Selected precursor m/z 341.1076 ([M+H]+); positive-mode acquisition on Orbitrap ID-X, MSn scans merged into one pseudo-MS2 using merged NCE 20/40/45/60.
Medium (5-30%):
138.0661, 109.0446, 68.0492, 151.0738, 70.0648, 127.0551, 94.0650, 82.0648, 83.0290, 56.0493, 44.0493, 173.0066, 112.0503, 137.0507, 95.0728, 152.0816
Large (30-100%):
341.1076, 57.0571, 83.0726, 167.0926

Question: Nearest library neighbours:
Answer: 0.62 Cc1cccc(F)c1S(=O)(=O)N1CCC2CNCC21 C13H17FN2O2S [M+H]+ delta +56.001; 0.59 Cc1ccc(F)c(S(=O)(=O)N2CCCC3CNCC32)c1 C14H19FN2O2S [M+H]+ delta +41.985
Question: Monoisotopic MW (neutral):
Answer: 340.1005
Question: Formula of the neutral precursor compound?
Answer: C14H17FN4O3S
Question: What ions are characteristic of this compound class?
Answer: 109.0446 = fluorobenzyl
Question: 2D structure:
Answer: Cc1cc(F)cc(S(=O)(=O)N2CCCC(c3n[nH]c(=O)[nH]3)C2)c1
